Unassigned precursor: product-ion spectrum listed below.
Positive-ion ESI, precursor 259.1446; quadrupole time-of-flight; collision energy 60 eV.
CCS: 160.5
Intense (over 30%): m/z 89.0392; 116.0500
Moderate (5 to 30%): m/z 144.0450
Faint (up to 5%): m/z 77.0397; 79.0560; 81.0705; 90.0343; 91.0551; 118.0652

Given [M+H]+, one obtains M = 259.1446 - 1.0073 = 258.1373 Da.
Mass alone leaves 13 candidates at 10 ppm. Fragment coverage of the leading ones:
C8H18N8S -0.7 ppm, 36%
C6H20FN6O2P +1.5 ppm, 44%
C15H18N2O2 +1.9 ppm, 100%
C8H15FN8O +7.9 ppm, 46%
Fragment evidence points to C15H18N2O2; deviation +1.9 ppm, 8 rings plus double bonds.
Main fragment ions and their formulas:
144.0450 C9H6NO+, loss of C6H13NO
118.0652 C8H8N+, loss of C7H11NO2
116.0500 C8H6N+, loss of C7H13NO2
79.0560 C6H7+, loss of C9H12N2O2
Bond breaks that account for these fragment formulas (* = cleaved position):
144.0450 *C(=O)c1cc2ccccn2c1
118.0652 *c1cc2ccccn2c1
116.0500 *c1cc2ccccn2c1
Formula C15H18N2O2 - structure CC1(C)C(O)CCN1C(=O)c1cc2ccccn2c1.
